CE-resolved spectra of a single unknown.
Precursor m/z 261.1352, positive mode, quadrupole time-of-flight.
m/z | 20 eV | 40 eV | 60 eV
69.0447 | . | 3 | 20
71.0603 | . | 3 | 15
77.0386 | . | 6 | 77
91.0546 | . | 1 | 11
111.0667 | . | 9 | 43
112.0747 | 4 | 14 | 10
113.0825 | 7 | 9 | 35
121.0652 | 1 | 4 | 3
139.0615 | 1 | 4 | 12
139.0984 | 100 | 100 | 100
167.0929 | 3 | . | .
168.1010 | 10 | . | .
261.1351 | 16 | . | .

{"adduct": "[M+H]+", "fragments": "139.0984 C6H11N4+; 139.0615 C5H7N4O+; 113.0825 C4H9N4+; 111.0667 C4H7N4+; 91.0546 C7H7+; 77.0386 C6H5+", "formula": "C13H16N4O2", "smiles": "Cc1nc(NC(=O)C(C)Oc2ccccc2)n(C)n1"}
